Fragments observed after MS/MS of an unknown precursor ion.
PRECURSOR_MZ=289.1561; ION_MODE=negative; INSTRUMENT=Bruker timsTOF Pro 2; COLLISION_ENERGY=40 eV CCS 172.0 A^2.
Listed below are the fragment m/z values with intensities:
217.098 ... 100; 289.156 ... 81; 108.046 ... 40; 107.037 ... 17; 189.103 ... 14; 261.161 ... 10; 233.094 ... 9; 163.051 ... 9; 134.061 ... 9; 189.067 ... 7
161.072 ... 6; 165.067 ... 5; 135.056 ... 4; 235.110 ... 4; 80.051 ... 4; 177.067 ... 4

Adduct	[M-H]-
Neutral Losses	CO (carbon monoxide) to 261.161
Formula	C16H22N2O3
Smiles	C(=O)(c1cc(C)nc(O)c1)N1CCCC(OCC2CC2)C1
